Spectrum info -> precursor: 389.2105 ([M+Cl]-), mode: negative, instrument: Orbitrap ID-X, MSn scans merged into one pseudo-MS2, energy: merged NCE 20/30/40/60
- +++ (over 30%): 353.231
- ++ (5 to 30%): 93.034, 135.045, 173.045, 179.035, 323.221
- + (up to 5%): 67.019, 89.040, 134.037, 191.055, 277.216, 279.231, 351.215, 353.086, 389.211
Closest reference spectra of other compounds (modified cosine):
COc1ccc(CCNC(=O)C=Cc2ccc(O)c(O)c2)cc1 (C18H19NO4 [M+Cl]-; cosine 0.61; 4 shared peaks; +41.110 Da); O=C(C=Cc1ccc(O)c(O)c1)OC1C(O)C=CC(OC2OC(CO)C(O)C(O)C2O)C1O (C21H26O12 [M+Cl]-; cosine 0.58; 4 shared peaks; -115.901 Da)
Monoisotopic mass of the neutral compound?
354.2406
Candidate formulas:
C13H34N6O3S (-0.6 ppm), C20H34O5 (+1.3 ppm), C17H35FO6 (-1.9 ppm), C13H32ClFN8 (-3.2 ppm); 12 CHNOPSFCl formulas within 5 ppm
Neutral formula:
C20H34O5
Q: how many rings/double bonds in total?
4
Proposed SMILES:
CC1CCC2(CO)C(C(=O)O)=CCCC2C1(C)CCC(CO)CCO
